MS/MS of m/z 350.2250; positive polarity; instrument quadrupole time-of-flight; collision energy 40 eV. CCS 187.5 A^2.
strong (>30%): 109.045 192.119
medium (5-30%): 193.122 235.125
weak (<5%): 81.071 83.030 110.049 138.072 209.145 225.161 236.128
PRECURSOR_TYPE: [M+H]+
What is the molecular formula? C19H28FN3O2
Canonical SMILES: C1(O)CCC(NC(=O)NC2CCN(Cc3ccccc3F)CC2)CC1
